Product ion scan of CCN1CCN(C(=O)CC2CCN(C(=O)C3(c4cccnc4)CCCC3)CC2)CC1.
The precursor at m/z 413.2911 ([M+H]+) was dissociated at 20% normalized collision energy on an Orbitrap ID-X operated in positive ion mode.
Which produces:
115.1225 | 3; 146.0958 | 9; 222.1960 | 3; 413.2906 | 100
